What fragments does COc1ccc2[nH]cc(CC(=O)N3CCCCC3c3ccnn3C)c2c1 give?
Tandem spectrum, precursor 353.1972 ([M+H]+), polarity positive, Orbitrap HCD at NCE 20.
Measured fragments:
Dominant (above 30% of base peak): 84.0807 [C5H10N+]; 149.1073 [C9H13N2+]; 271.1444 [C16H19N2O2+]; 353.1970 [C20H25N4O2+] | Intermediate (5-30%): 160.0758 [C10H10NO+]; 166.1340 [C9H16N3+]
